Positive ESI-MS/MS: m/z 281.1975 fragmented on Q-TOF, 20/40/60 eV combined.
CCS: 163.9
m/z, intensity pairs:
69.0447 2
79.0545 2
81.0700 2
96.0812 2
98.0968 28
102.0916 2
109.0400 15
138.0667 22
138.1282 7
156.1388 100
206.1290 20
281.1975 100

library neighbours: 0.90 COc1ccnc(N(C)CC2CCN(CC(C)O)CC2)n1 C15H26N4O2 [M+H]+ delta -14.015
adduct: [M+H]+
candidate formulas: C14H24N4O2 (+1.1 ppm), C13H28O6 (+5.8 ppm), C12H23F3N4 (+9.8 ppm); 7 CHNOPSFCl formulas within 10 ppm
formula: C14H24N4O2
fragments: 206.1290 C11H16N3O+, 156.1388 C9H18NO+, 138.1282 C9H16N+, 138.0667 C6H8N3O+, 109.0400 C5H5N2O+, 98.0968 C6H12N+
smiles: COc1ccnc(NCC2CCN(CC(C)O)CC2)n1
